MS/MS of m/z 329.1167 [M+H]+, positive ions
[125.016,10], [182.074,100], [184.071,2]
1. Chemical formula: C17H17ClN4O
2. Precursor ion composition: C17H18ClN4O+
3. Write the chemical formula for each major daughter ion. 182.074 C10H13ClN+; 125.016 C7H6Cl+
4. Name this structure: [(3-chlorophenyl)methyl](ethyl){[3-(pyridin-2-yl)-1,2,4-oxadiazol-5-yl]methyl}amine
5. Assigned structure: CCN(Cc1cccc(Cl)c1)Cc1nc(-c2ccccn2)no1
6. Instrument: Bruker timsTOF Pro 2
7. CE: 20 eV
8. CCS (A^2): 247.7
